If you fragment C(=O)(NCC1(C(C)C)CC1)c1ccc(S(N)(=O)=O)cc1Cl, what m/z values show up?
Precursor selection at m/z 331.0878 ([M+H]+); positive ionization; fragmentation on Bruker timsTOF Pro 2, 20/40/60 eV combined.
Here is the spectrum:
217.9684, 100% = C7H5ClNO3S+
234.9946, 27% = C7H8ClN2O3S+
331.0884, 23% = C14H20ClN2O3S+
154.9914, 22%
154.0063, 12% = C7H5ClNO+
246.9947, 11% = C8H8ClN2O3S+
99.0004, 6%
97.1020, 5% = C7H13+
126.9958, 4%
126.0117, 2% = C6H5ClN+
137.9874, 2% = C7H3ClO+
